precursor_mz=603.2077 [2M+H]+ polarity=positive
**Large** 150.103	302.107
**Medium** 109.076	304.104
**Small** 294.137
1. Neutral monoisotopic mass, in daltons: 301.0997
2. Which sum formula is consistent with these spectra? C14H15N5OS
3. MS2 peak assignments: 302.107 C14H16N5OS+, 150.103 C8H12N3+, 109.076 C6H9N2+
4. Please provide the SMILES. c1(-c2cccs2)noc(CN2CCc3c(ncn3C)C2)n1
5. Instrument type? Bruker timsTOF Pro 2
6. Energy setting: 20/40/60 eV combined
7. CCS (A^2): 225.6
